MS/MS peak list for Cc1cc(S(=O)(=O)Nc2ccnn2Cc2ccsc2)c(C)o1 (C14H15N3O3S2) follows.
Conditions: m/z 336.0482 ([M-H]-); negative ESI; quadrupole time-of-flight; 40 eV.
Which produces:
 Peak m/z Abundance Annotation
  63.9622         4      O2S-
  81.0331        17    C5H5O-
  82.0410         3   C3H4N3-
  92.0246         2   C4H2N3-
  93.0337         3    C6H5O-
  94.0419        12   C4H4N3-
  95.0501        17    C6H7O-
 132.0574         7
 144.0564         7
 144.9946         6
 151.0330         3
 158.0034         4 C4H4N3O2S-
 159.0117        12  C6H7O3S-
 174.0675        41
 176.0295         8  C8H6N3S-
 176.0839         3
 177.0368        14
 178.0450       100  C8H8N3S-
 199.0185         5
 336.0491        30 C14H14N3O3S2-
Ion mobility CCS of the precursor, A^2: 174.0
